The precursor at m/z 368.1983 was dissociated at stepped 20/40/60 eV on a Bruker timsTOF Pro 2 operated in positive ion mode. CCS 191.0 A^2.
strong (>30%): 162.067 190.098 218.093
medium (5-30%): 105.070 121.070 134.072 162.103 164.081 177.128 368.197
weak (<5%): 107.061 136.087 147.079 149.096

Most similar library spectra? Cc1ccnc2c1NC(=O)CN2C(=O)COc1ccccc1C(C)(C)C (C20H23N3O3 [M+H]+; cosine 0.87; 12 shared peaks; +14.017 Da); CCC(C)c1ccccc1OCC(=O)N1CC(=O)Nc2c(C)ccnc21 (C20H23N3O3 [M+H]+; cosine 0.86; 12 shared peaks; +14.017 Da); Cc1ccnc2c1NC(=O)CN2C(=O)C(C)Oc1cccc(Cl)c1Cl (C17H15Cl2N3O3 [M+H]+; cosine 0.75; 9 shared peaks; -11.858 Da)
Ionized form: [M+H]+
Monoisotopic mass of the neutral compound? 367.1896
Elemental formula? C21H25N3O3
Top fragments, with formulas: 218.093 C11H12N3O2+; 190.098 C10H12N3O+; 162.067 C8H8N3O+
Predicted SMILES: Cc1ccc(C(C)C)c(OC(C)C(=O)N2CC(=O)Nc3c(C)ccnc32)c1
